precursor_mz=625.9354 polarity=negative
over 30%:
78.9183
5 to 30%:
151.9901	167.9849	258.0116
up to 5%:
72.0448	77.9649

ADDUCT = [M-H]-
NEUTRAL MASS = 626.9433
FORMULA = C24H17BrCl2FN3O5S
FRAGMENTS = 78.9183 Br-
SMILES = CCC(=O)NS(=O)(=O)c1ccc(NC(=O)Cc2ccc(Br)c(Oc3cc(Cl)cc(C#N)c3)c2F)c(Cl)c1
NAME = Elsulfavirine
INSTRUMENT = Orbitrap ID-X
COLLISION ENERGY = NCE 60
